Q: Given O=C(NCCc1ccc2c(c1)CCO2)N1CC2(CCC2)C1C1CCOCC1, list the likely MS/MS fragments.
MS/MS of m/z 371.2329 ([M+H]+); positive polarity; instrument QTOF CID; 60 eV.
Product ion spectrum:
• 67.054(9.0) (C5H7+)
• 77.039(20.8) (C6H5+)
• 79.055(28.6) (C6H7+)
• 81.070(11.5) (C6H9+)
• 83.049(19.0) (C5H7O+)
• 91.055(59.7) (C7H7+)
• 93.070(25.9) (C7H9+)
• 95.086(7.2) (C7H11+)
• 103.054(5.3) (C8H7+)
• 105.070(16.7) (C8H9+)
• 107.050(18.1) (C7H7O+)
• 107.086(4.1) (C8H11+)
• 117.071(12.8) (C9H9+)
• 119.086(30.9) (C9H11+)
• 121.102(6.8) (C9H13+)
• 127.055(6.1) (C10H7+)
• 128.062(13.6) (C10H8+)
• 129.070(8.2) (C10H9+)
• 132.058(15.3) (C9H8O+)
• 147.081(100.0) (C10H11O+)
